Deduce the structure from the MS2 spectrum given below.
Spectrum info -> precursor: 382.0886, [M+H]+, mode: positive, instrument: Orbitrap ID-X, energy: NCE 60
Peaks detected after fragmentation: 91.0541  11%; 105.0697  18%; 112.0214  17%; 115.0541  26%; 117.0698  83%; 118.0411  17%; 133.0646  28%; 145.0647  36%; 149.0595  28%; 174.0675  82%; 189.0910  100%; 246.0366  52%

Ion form [M+H]+; neutral M computed as 382.0886 - 1.0073 = 381.0813.
75 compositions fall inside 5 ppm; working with C16H19N3O4S2 (-1.0 ppm; RDBE 9).
With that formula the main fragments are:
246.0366 C8H12N3O2S2+, loss of C8H8O2
189.0910 C12H13O2+, loss of C4H7N3O2S2
174.0675 C11H10O2+, loss of C5H10N3O2S2
149.0595 C9H9O2+, loss of C7H11N3O2S2
145.0647 C10H9O+, loss of C6H11N3O3S2
133.0646 C9H9O+, loss of C7H11N3O3S2
117.0698 C9H9+, loss of C7H11N3O4S2
Which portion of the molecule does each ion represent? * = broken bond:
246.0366 *C1CCCN1c1nc(C)c(S(N)(=O)=O)s1
189.0910 *CCCC(*)c1ccc2c(c1)OCCO2
174.0675 *CCC(*)c1ccc2c(c1)OCCO2
149.0595 *C(*)c1ccc2c(c1)OCCO2
Taken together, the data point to Cc1nc(N2CCCC2c2ccc3c(c2)OCCO3)sc1S(N)(=O)=O (C16H19N3O4S2).
